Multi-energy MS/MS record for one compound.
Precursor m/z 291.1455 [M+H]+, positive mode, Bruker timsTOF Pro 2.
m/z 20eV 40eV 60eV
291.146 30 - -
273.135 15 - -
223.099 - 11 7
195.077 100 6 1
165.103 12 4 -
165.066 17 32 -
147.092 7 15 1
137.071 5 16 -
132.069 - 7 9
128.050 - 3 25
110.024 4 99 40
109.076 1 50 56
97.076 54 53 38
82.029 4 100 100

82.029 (C4H4NO+) becomes the base peak at high energy, while 195.077 (C9H11N2O3+) holds that role at low energy.
FRAGMENTS: 273.135 C14H17N4O2+, 223.099 C13H11N4+, 195.077 C9H11N2O3+, 165.103 C9H13N2O+, 165.066 C8H9N2O2+, 147.092 C9H11N2+, 137.071 C7H9N2O+, 110.024 C5H4NO2+
FORMULA: C14H18N4O3
SMILES: Cc1cc(C(=O)NC2CCOC2c2cnn(C)c2C)on1
